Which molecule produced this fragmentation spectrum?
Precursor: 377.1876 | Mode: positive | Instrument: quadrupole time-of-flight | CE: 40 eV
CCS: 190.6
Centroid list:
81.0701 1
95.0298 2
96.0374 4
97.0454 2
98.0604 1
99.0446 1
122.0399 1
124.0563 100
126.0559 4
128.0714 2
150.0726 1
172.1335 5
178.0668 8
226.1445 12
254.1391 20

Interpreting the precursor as [M+H]+ gives M = 377.1876 - 1.0073, i.e. 376.1803 Da.
78 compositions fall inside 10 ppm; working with C20H25FN2O4 (+1.3 ppm; RDBE 9).
Which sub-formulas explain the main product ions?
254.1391 C13H20NO4+, loss of C7H6FN
178.0668 C10H9FNO+, loss of C10H17NO3
172.1335 C9H18NO2+, loss of C11H8FNO2
124.0563 C7H7FN+, loss of C13H19NO4
96.0374 C6H5F+, loss of C14H21N2O4
Structural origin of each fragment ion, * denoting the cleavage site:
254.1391 *C(=O)CC(*)C(=O)N1CCOCC2(CCOCC2)C1
178.0668 *C1CC(=O)N(c2ccc(F)cc2)C1
172.1335 *N1CCOCC2(CCOCC2)C1
124.0563 *CN(*)c1ccc(F)cc1
The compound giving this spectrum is 4-{3,8-dioxa-11-azaspiro[5.6]dodecane-11-carbonyl}-1-(4-fluorophenyl)pyrrolidin-2-one, C20H25FN2O4, SMILES C1COCCC12COCCN(C(=O)C1CC(=O)N(c3ccc(F)cc3)C1)C2.
